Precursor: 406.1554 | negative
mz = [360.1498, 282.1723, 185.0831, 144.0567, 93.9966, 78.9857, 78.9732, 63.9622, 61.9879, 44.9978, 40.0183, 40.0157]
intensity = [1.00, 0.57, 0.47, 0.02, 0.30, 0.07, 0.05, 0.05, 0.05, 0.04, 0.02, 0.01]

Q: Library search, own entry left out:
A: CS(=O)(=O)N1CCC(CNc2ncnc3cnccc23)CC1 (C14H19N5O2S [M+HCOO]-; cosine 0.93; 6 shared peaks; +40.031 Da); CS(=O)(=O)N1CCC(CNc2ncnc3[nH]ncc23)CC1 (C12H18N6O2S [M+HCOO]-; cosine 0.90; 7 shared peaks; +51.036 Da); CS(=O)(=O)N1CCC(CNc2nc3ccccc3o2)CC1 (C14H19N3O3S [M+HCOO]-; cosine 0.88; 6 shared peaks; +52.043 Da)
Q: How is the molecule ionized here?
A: [M+HCOO]-
Q: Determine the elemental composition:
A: C17H23N5O2S
Q: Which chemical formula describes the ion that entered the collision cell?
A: C18H24N5O4S-
Q: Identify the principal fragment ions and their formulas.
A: 360.1498 C17H22N5O2S-; 282.1723 C16H20N5-; 185.0831 C10H9N4-
Q: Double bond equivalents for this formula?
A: 9
Q: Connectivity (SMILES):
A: c1(-c2cc(NC3CCCC3CNS(C)(=O)=O)nc(C)n2)ccccn1
Q: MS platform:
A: Orbitrap ID-X, MSn scans merged into one pseudo-MS2
Q: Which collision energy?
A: stepped or merged NCE 15/20/40/60
